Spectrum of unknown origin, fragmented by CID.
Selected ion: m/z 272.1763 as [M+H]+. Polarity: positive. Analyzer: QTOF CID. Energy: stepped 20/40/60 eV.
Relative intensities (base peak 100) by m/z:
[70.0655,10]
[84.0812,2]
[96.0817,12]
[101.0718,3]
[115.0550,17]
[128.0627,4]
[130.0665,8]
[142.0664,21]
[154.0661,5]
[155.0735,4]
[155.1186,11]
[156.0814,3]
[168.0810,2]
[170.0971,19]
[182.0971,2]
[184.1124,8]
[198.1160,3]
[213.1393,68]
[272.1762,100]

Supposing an [M+H]+ ion, M works out to 272.1763 - 1.0073 = 271.1690 Da.
Formula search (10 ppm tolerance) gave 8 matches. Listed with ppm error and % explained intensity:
C16H21N3O +2.1 ppm, 100%
C13H22FN3O2 -2.1 ppm, 68%
C14H26NO2P -4.0 ppm, 49%
C9H18FN9 +7.8 ppm, 81%
The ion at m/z 155.1186 discriminates the candidates: C16H21N3O gives C8H15N2O+, while C9H18FN9 offers no subformula.
Going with C16H21N3O here - most fragments fit it, +2.1 ppm off, RDBE 8.
Identify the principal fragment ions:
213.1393 C14H17N2+, loss of C2H5NO
184.1124 C13H14N+, loss of C3H8N2O
170.0971 C12H12N+, loss of C4H10N2O
155.1186 C8H15N2O+, loss of C8H7N
142.0664 C10H8N+, loss of C6H14N2O
130.0665 C9H8N+, loss of C7H14N2O; indolylmethyl (quinolinium)
115.0550 C9H7+, loss of C7H15N3O
96.0817 C6H10N+, loss of C10H12N2O
70.0655 C4H8N+, loss of C12H14N2O
Fragment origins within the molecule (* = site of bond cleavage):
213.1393 *CN1CCC(c2c[nH]c3ccccc23)CC1
184.1124 *CCC(CC*)c1c[nH]c2ccccc12
155.1186 *C1CCN(CC(=O)NC)CC1
130.0665 *C(*)c1c[nH]c2ccccc12
What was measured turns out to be CNC(=O)CN1CCC(c2c[nH]c3ccccc23)CC1, i.e. C16H21N3O.
